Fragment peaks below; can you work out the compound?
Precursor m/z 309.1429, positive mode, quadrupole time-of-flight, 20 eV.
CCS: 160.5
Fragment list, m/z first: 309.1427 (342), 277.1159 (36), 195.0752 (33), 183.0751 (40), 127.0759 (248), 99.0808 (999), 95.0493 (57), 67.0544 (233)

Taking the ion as [M+H]+, the neutral mass is 309.1429 - 1.0073 = 308.1356 Da.
Mass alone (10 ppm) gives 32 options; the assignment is C13H19F3N2O3, error +2.7 ppm, RDBE 4.
MS2 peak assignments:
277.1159 C12H16F3N2O2+, loss of methanol (CH4O)
195.0752 C7H10F3N2O+, loss of C6H10O2
183.0751 C6H10F3N2O+, loss of C7H10O2
127.0759 C7H11O2+, loss of C6H9F3N2O
99.0808 C6H11O+, loss of C7H9F3N2O2
95.0493 C6H7O+, loss of C7H13F3N2O2
67.0544 C5H7+, loss of C8H13F3N2O3
Q: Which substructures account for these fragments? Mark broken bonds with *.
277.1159 *CC1(C(=O)N2CC(C(N)=O)C(C(F)(F)F)C2)CCC1
183.0751 *N1CC(C(N)=O)C(C(F)(F)F)C1
127.0759 *C(=O)C1(COC)CCC1
99.0808 *C1(COC)CCC1
The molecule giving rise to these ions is COCC1(C(=O)N2CC(C(N)=O)C(C(F)(F)F)C2)CCC1 (C13H19F3N2O3).
